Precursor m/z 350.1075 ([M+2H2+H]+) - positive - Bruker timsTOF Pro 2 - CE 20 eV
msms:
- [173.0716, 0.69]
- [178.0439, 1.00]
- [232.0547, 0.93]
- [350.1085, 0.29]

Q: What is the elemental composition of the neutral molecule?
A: C17H16ClN3OS
Q: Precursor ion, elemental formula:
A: C17H21ClN3OS+
Q: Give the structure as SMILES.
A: C1CCC(c2ccsc2)N1Cc1nnc(-c2ccc(Cl)cc2)o1
